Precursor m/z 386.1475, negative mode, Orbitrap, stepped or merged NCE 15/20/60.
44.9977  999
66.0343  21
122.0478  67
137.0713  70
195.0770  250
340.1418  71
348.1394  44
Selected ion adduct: [M+HCOO]-. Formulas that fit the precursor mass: C12H22F3N5OS (-1.2 ppm), C17H19N5O3 (+1.5 ppm), C15H24N3O4P (-3.4 ppm), C11H20N9O2P (+4.5 ppm); 20 CHNOPSFCl formulas within 5 ppm. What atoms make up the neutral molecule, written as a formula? C17H19N5O3. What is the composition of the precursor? C18H20N5O5-. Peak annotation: 340.1418 C17H18N5O3-, 195.0770 C9H11N2O3-. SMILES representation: c1cccc2nnc(CCNC(=O)Cn3cc(OC)c(=O)cc3C)n12.
